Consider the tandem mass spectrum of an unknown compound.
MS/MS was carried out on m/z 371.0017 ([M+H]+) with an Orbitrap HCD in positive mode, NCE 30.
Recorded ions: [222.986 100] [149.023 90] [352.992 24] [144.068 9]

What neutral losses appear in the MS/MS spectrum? H2O (water) to 352.992. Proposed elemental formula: C17H11BrN2O3. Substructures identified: carboxylic acid; amide; benzene ring; pyridine; aryl bromide. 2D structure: O=C(O)c1ccccc1C(=O)Nc1ccc(Br)c2cccnc12. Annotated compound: 2-[(5-bromoquinolin-8-yl)carbamoyl]benzoic acid.
